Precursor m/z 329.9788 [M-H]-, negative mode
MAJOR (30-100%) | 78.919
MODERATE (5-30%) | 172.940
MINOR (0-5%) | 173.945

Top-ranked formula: C12H11BrFNO4. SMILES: O=C(c1cc(Br)ccc1F)N1CCOC(C(=O)O)C1. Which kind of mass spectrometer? Bruker timsTOF Pro 2. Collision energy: 40 eV. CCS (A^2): 162.2.
